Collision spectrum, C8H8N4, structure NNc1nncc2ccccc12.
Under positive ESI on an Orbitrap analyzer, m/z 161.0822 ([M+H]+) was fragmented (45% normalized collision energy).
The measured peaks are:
ABUNDANT (> 30 %) | 89.0383
LESS ABUNDANT (5–30 %) | 117.0571, 145.0633
LOW ABUNDANCE (≤ 5 %) | 116.0492, 132.0679, 161.0821
